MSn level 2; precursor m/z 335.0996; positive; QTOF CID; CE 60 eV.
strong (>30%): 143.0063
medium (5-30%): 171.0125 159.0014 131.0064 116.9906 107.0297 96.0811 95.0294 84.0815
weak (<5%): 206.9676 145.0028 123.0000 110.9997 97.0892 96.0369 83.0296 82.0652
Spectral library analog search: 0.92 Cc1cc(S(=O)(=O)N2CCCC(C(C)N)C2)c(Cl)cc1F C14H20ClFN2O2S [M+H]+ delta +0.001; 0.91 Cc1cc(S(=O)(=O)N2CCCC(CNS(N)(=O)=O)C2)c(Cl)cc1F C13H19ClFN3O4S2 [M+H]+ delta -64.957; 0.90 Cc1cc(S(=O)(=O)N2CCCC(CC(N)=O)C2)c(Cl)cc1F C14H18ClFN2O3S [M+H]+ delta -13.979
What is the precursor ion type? [M+H]+
Which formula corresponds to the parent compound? C14H20ClFN2O2S
Which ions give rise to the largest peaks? 143.0063 C7H5ClF+; 131.0064 C6H5ClF+; 107.0297 C7H4F+; 95.0294 C6H4F+; 84.0815 C5H10N+
Which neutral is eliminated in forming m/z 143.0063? C7H16N2O2S
SMILES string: C1CC(CNC)CCN1S(=O)(=O)c1cc(C)c(F)cc1Cl
